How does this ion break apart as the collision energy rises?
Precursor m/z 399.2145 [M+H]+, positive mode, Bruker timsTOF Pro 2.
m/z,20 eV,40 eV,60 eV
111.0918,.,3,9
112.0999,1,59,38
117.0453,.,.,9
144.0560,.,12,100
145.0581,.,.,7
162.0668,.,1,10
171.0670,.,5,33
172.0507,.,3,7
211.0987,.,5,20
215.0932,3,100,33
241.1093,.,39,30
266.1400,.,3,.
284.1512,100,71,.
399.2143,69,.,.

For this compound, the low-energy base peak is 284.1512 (C15H18N5O+) and the high-energy base peak is 144.0560 (C8H6N3+).
FRAGMENTS: 284.1512 C15H18N5O+, 241.1093 C13H13N4O+, 215.0932 C11H11N4O+, 211.0987 C12H11N4+, 171.0670 C9H7N4+, 144.0560 C8H6N3+, 112.0999 C6H12N2+
FORMULA: C20H26N6O3
SMILES: n1ccn(-c2ccnc(C(=O)N3CCN(C(C)C(=O)N4CCOCC4)CC3)c2)c1
